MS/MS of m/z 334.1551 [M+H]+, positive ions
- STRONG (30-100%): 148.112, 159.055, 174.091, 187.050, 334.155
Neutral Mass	333.1477
Candidate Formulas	C20H19N3O2 (+0.3 ppm), C12H21ClFN7O (-0.6 ppm), C9H22ClF2N7O2 (-4.0 ppm); 23 CHNOPSFCl formulas within 5 ppm
Formula	C20H19N3O2
Fragments	187.050 C10H7N2O2+; 174.091 C11H12NO+; 159.055 C9H7N2O+; 148.112 C10H14N+
Groups	amide; benzene ring
Smiles	CC1Cc2ccccc2N(C(=O)Cc2n[nH]c(=O)c3ccccc23)C1
Instrument	Orbitrap ID-X
Collision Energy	NCE 20%
